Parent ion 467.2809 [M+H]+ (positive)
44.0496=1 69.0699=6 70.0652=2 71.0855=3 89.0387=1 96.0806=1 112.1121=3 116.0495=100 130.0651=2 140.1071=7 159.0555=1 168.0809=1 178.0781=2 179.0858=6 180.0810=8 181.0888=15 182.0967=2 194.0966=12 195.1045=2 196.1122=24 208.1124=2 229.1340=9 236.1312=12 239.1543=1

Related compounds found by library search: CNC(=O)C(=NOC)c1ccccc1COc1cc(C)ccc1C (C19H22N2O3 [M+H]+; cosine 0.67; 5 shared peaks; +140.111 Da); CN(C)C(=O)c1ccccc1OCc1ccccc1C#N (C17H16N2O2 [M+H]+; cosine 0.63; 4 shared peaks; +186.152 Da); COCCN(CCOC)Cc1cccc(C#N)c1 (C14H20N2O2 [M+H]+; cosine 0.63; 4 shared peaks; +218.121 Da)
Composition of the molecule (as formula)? C30H34N4O
Q: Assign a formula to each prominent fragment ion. 236.1312 C16H16N2+, 229.1340 C14H17N2O+, 196.1122 C14H14N+, 194.0966 C14H12N+, 181.0888 C13H11N+, 180.0810 C13H10N+, 140.1071 C8H14NO+, 116.0495 C8H6N+
Putative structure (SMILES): c1ccccc1-c1ccccc1N1CCN(CCCCCC(=O)NCc2ccc(C#N)cc2)CC1
Name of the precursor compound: 4-(1,1'-Biphenyl)-2-yl-N-((4-cyanophenyl)methyl)-1-piperazinehexanamide
Instrument: Orbitrap ID-X
CE: NCE 60%
